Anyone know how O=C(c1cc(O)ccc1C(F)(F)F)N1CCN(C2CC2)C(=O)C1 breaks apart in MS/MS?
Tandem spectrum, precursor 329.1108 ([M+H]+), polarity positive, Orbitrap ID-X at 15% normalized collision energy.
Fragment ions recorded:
STRONG, 30-100%: [301.1165 [C14H16F3N2O2+]]
MEDIUM, 5-30%: [112.0992 [C6H12N2+],189.0160 [C8H4F3O2+],232.0582 [C10H9F3NO2+],272.0896 [C13H13F3NO2+],329.1104 [C15H16F3N2O3+]]
WEAK, 0-5%: [70.0648 [C4H8N+]]
